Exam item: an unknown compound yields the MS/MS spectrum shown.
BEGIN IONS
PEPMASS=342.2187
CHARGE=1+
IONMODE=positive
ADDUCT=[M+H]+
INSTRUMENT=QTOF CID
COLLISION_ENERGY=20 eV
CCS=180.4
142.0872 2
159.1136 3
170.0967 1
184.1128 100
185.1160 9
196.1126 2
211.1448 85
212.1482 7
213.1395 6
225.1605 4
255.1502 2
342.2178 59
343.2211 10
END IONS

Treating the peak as [M+H]+ leaves a neutral of 342.2187 - 1.0073 = 341.2114 Da.
With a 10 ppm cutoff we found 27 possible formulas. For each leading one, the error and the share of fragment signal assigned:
C11H29FN7O2P +2.9 ppm, 56%
C20H27N3O2 +3.2 ppm, 93%
C10H25F2N9O2 +4.4 ppm, 93%
Candidate C20H27N3O2 preferred (+3.2 ppm, RDBE 9); candidates such as C10H25F2N9O2 achieve the same coverage only with more heteroatom kinds.
The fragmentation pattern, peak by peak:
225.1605 C12H21N2O2+, loss of C8H7N
213.1395 C14H17N2+, loss of C6H11NO2
211.1448 C11H19N2O2+, loss of C9H9N
184.1128 C13H14N+, loss of C7H14N2O2
These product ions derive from O=C(CCN1CCCCC1c1cc2ccccc2[nH]1)N1CCOCC1, molecular formula C20H27N3O2.
